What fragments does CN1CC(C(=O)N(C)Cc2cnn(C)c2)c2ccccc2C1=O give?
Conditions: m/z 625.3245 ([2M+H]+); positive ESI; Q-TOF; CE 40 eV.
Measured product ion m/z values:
strong [30-100%] at m/z 95.061 [C5H7N2+].
medium [5-30%] at m/z 270.125 [C15H16N3O2+] 229.099 [C13H13N2O2+].
CCS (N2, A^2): 237.9
